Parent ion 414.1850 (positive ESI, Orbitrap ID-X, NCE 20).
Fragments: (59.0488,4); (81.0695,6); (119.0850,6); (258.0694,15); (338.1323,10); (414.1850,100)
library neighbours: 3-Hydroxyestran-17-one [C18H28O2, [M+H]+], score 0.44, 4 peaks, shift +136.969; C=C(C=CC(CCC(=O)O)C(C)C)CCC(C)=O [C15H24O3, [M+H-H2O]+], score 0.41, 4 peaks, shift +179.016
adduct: [M+H]+
formula: C22H27N3O3S
smiles: COCCOC1CCC(Nc2cc(=O)n(C)c3ccc(-c4cncs4)cc23)CC1
name: CD38 inhibitor 1
